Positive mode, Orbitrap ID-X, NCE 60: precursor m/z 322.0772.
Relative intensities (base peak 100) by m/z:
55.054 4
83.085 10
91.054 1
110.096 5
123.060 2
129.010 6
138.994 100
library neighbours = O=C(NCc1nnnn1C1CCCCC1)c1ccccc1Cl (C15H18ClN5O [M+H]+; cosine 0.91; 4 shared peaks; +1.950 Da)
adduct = [M+H]+
neutral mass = 321.0703
formula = C15H16ClN3OS
fragments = 138.994 C7H4ClO+, 83.085 C6H11+, 55.054 C4H7+
groups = amide, benzene ring, aryl chloride
name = 4-chloro-N-(5-cyclohexyl-1,3,4-thiadiazol-2-yl)benzamide
smiles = O=C(Nc1nnc(C2CCCCC2)s1)c1ccc(Cl)cc1
